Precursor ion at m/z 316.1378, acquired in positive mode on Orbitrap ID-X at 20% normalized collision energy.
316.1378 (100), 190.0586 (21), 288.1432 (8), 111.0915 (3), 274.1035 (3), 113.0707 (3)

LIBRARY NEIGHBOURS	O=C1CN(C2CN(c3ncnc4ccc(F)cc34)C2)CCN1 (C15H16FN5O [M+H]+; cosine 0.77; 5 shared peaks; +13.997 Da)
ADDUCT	[M+H]+
CANDIDATE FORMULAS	C13H16F3N5O (-0.5 ppm), C12H27Cl2N3S (+0.8 ppm), C8H22FN7OS2 (-1.9 ppm), C12H23F2NO4S (-3.4 ppm), C18H21NO2S (+3.9 ppm); 18 CHNOPSFCl formulas within 5 ppm
FORMULA	C13H16F3N5O
FRAGMENTS	288.1432 C12H17F3N5+; 190.0586 C7H7F3N3+; 111.0915 C6H11N2+
GROUPS	lactam, tertiary amine, piperazine, pyrimidine, trifluoromethyl
SMILES	Cc1nc(N2CC(N3CCNC(=O)C3)C2)cc(C(F)(F)F)n1
